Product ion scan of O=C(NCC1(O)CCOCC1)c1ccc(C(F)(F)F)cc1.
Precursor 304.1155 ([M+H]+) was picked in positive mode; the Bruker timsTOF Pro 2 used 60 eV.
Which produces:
strong (>30%): 145.027
medium (5-30%): 173.024 173.027 125.022
weak (<5%): 173.019 75.005 77.040 67.054 77.038
